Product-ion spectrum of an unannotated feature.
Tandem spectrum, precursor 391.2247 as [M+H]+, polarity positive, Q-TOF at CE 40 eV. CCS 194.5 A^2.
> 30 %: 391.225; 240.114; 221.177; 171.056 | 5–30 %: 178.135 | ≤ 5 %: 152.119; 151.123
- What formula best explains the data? C22H26N6O
- Elucidated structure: Cc1cc(N2CCN(C(=O)c3c[nH]nc3-c3ccccc3)CC2)nc(C(C)C)n1
- Name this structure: 4-methyl-6-[4-(3-phenyl-1H-pyrazole-4-carbonyl)piperazin-1-yl]-2-(propan-2-yl)pyrimidine
